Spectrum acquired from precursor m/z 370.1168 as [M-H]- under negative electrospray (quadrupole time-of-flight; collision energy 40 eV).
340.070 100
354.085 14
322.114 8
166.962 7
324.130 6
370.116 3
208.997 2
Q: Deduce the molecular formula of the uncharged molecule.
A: C18H21N5S2
Q: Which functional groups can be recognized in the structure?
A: aniline nitrogen; thioether; benzene ring; pyrrolidine; thiazole; pyrimidine
Q: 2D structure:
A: CSc1nc2ncnc(NC(C)c3cccc(N4CCCC4)c3)c2s1
